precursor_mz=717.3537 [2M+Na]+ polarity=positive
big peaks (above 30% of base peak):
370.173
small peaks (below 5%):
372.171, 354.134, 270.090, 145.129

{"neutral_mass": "347.1821", "formula": "C16H24F3N3O2", "smiles": "C(=O)(NCC1CCCN(CC(F)(F)F)C1)c1nc(C(C)C)oc1C", "instrument": "Bruker timsTOF Pro 2", "collision_energy": "40 eV", "ccs": "264.4"}
